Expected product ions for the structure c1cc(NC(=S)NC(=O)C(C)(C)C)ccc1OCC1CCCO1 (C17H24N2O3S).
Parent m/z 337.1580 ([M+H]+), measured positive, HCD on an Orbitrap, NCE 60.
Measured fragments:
high [above 30% of base peak] at m/z 57.0696 [C4H9+],102.0910 [C5H12NO+].
mid [5-30%] at m/z 84.0804 [C5H10N+],85.0644 [C5H9O+],110.0597 [C6H8NO+],194.1177 [C11H16NO2+].
low [below 5%] at m/z 41.0384 [C3H5+],43.0177 [C2H3O+],67.0539 [C5H7+],152.0163 [C7H6NOS+],236.0743 [C12H14NO2S+].
